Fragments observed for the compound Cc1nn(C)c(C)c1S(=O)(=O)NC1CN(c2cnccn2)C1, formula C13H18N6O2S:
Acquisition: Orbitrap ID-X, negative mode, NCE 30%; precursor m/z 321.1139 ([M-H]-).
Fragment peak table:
strong (>30%): 214.0647 [C8H12N3O2S-]
medium (5-30%): 173.0383 [C6H9N2O2S-] 188.0491 [C6H10N3O2S-] 321.1133 [C13H17N6O2S-]
weak (<5%): 120.0561 [C6H6N3-]
